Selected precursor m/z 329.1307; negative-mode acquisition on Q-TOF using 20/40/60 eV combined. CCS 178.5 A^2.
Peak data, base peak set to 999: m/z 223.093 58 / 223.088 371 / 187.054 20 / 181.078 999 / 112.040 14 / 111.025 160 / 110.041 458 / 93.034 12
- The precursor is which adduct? [M-H]-
- Monoisotopic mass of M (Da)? 330.1380
- What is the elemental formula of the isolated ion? C18H18FN2O3-
- Dominant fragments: 111.025 C6H4FO-
- The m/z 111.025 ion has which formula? C6H4FO-
- The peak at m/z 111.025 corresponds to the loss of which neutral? C12H14N2O2
- Identify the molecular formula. C18H19FN2O3
- Assigned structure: CC(=O)N(C)CC(=O)NCc1ccccc1Oc1ccccc1F
